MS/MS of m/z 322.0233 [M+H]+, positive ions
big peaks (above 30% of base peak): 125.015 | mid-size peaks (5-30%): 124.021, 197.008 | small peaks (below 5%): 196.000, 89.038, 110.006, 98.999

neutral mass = 321.0161
candidate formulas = C14H12ClN3S2 (-0.3 ppm), C14H3F4N3O2 (-0.4 ppm), C13H14Cl2FNOS (+0.9 ppm), C12H8FN5OS2 (+1.8 ppm), C16H7ClF3NO (-2.5 ppm); 40 CHNOPSFCl formulas within 5 ppm
formula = C14H12ClN3S2
diagnostic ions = 125.015 = chlorobenzyl
groups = thioether, benzene ring, thiophene, aryl chloride
smiles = Cn1c(SCc2ccccc2Cl)nnc1-c1cccs1
instrument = Orbitrap ID-X
collision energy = 60% (normalized)
